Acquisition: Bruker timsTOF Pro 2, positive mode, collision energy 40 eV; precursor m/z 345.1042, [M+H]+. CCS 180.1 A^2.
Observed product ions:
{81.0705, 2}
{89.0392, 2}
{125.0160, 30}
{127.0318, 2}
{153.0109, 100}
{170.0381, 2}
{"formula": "C15H21ClN2O3S", "smiles": "Cc1cc(Cl)cc(C(=O)NCC2CCCC2NS(C)(=O)=O)c1"}
